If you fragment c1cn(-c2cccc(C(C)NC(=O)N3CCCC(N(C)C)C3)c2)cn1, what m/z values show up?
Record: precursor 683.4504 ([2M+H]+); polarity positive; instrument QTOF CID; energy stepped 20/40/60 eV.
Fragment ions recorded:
mz,intensity,formula
84.0803,59,C5H10N+
155.1171,48,C8H15N2O+
193.1040,22,
214.0992,217,C12H12N3O+
224.1316,41,
342.2284,999,C19H28N5O+
Collision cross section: 247.2
